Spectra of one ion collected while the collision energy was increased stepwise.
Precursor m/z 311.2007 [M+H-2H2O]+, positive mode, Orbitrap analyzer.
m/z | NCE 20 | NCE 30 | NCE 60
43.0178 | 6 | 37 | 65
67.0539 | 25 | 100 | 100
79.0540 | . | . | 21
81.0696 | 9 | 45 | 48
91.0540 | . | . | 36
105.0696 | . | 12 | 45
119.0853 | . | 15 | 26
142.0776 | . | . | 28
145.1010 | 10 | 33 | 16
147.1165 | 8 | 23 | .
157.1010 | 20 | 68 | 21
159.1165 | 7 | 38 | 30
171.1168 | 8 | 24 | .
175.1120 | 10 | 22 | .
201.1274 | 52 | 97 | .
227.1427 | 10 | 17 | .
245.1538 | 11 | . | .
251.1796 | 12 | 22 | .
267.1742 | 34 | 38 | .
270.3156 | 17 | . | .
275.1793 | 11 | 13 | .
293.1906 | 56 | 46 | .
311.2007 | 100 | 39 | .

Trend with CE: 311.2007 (C21H27O2+) dominant early, 67.0539 (C5H7+) dominant late.
{"fragments": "293.1906 C21H25O+; 275.1793 C21H23+; 267.1742 C19H23O+; 251.1796 C19H23+; 245.1538 C16H21O2+; 227.1427 C16H19O+; 201.1274 C14H17O+; 175.1120 C12H15O+", "formula": "C21H30O4", "class": "Lipids and lipid-like molecules > Steroids and steroid derivatives > Oxosteroids", "smiles": "CC(=O)C1=CCC2C3CC=C4CC(O)CC(O)C4(C)C3C(O)CC12C"}
